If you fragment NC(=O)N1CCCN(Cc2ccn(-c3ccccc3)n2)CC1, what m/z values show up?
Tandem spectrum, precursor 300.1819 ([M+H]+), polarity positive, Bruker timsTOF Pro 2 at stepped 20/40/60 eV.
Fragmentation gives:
mz: 257.178, height: 100
mz: 157.077, height: 97
mz: 130.066, height: 15
mz: 117.058, height: 10
mz: 116.051, height: 6
mz: 77.040, height: 4
mz: 300.183, height: 4
mz: 103.055, height: 3
mz: 156.069, height: 3
Ion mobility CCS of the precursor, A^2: 168.8
